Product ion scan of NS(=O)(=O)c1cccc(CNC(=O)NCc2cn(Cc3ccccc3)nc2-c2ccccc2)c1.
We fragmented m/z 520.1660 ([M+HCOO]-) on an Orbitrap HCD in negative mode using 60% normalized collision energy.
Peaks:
peak_mz,Abund
41.9982,0.13
61.9704,0.05
78.9732,0.05
79.9809,0.25
92.0503,0.10
119.0614,0.05
121.0771,0.57
147.0564,0.06
156.0127,0.19
183.0236,0.25
185.0393,1.00
211.0187,0.52
